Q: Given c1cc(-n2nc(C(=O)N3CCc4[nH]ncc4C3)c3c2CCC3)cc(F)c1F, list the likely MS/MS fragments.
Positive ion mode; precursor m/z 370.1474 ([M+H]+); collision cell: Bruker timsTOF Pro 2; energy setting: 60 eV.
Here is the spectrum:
> 30 %: 153.0394; 247.0687
5–30 %: 80.0499; 113.0202; 140.0312; 191.0423; 219.0739; 245.0533
